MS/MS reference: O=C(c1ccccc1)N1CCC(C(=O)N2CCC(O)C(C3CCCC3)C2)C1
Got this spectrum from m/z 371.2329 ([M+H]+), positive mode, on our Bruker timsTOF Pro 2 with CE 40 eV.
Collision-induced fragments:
77.039|15
105.034|100
152.144|16
170.154|4
202.086|3
268.190|4
353.222|3
Collision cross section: 193.8
